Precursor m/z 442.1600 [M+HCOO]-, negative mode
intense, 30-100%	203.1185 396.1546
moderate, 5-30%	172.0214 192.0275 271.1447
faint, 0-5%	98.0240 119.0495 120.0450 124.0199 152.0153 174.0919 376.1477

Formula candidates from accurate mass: C19H22F3N3O3 (+1.2 ppm), C13H27N5O7S (-3.3 ppm), C17H19F4N7 (-5.1 ppm), C9H26ClF2N9O2S (+7.9 ppm), C20H28ClNO5 (-9.6 ppm); 107 CHNOPSFCl formulas within 10 ppm
Formula: C19H22F3N3O3
Main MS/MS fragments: 396.1546 C19H21F3N3O3-; 271.1447 C16H19N2O2-; 203.1185 C12H15N2O-; 192.0275 C7H5F3NO2-; 172.0214 C7H4F2NO2-
Structure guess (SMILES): O=C(NC1CCN(C(=O)C2CC(=O)N(CC(F)(F)F)C2)CC1)c1ccccc1
Instrument: Bruker timsTOF Pro 2
Collision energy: 20/40/60 eV combined
Collision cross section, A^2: 212.9
